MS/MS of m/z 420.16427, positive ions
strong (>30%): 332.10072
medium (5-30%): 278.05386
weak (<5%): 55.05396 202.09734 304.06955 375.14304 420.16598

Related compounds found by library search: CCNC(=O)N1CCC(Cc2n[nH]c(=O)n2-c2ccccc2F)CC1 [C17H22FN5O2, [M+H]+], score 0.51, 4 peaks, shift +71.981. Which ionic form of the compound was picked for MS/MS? [M+H]+. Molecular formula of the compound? C20H20F3N5O2. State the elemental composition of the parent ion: C20H21F3N5O2+. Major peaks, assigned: 375.14304 C19H18F3N4O+, 332.10072 C17H13F3N3O+, 278.05386 C13H7F3N3O+. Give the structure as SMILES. CC(NCc1nc2ccc(Oc3cc(F)c(F)c(F)c3)nc2n1C1CCC1)C(N)=O. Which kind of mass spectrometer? Orbitrap ID-X. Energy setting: 30% (normalized).
